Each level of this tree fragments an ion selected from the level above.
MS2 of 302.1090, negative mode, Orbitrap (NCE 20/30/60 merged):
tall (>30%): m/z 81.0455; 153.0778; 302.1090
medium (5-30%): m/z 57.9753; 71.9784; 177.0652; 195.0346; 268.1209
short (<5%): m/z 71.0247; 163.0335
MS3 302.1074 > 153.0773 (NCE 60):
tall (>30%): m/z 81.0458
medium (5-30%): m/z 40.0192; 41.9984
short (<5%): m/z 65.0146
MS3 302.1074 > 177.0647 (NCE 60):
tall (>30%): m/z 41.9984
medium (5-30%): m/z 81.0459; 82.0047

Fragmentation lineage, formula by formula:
C14H16N5OS- -(C8H7NS)-> C6H9N4O-
Question: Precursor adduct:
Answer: [M-H]-
Question: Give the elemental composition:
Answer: C14H17N5OS
Question: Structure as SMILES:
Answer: Cc1ccn(CC(=O)NNC(=S)NCc2ccccc2)n1
Question: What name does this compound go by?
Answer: N-benzyl-2-[(3-methyl-1H-pyrazol-1-yl)acetyl]hydrazinecarbothioamide
